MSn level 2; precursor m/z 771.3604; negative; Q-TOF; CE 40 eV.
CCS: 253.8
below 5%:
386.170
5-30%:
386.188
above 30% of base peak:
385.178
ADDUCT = [2M-H]-
NEUTRAL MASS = 386.1842
FORMULA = C21H26N2O5
FRAGMENTS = 385.178 C21H25N2O5-
